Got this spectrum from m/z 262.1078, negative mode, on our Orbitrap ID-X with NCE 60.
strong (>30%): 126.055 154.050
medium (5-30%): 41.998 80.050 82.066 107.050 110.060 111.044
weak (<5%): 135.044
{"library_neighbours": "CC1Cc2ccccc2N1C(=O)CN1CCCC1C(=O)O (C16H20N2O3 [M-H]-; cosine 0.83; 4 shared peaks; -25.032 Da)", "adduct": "[M-H]-", "candidate_formulas": "C9H18ClN5O2 (+0.7 ppm), C12H19F2NOS (-1.8 ppm), C9H17F4NO3 (+2.4 ppm), C14H17NO4 (-2.6 ppm), C7H14FN7O3 (+3.3 ppm); 8 CHNOPSFCl formulas within 5 ppm", "formula": "C14H17NO4", "fragments": "154.050 C7H8NO3-, 126.055 C6H8NO2-, 82.066 C5H8N-", "rdbe": "7", "class": "Benzenoids / Benzene and substituted derivatives", "groups": "carboxylic acid, carbamate, benzene ring, piperidine", "smiles": "O=C(O)C1CCCCN1C(=O)OCc1ccccc1", "name": "(S)-1-N-Cbz-Pipecolinic acid"}
